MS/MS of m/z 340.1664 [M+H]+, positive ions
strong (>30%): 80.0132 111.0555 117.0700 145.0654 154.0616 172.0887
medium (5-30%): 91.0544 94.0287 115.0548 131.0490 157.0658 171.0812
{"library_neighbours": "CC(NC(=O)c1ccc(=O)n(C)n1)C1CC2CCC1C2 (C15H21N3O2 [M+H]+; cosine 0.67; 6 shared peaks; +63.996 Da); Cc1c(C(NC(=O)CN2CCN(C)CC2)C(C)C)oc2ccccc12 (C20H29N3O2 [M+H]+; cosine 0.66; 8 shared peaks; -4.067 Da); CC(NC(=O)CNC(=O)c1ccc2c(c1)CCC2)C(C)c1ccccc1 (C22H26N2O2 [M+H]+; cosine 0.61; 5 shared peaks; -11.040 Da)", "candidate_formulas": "C13H27Cl2N5O (-0.4 ppm), C19H21N3O3 (+2.5 ppm), C14H27FNO5P (-5.8 ppm), C15H27ClFNO4 (-6.3 ppm), C14H30ClN3S2 (+6.4 ppm); 44 CHNOPSFCl formulas within 10 ppm", "formula": "C19H21N3O3", "smiles": "Cc1c(C(NC(=O)c2ccc(=O)n(C)n2)C(C)C)oc2ccccc12", "instrument": "Bruker timsTOF Pro 2", "collision_energy": "60 eV", "ccs": "195.1"}
